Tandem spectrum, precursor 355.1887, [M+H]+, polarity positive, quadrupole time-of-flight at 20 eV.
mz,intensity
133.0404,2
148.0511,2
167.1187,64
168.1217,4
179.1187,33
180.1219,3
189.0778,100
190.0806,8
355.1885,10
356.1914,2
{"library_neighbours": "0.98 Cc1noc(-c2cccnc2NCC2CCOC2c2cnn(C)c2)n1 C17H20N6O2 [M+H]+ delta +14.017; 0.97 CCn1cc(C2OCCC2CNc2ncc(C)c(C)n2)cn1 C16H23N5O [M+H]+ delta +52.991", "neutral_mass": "354.1804", "formula": "C18H22N6O2", "fragments": "189.0778 C9H9N4O+, 179.1187 C10H15N2O+, 167.1187 C9H15N2O+", "smiles": "c1(-c2nc(C)no2)cccnc1NCC1CCOC1c1cnn(CC)c1"}
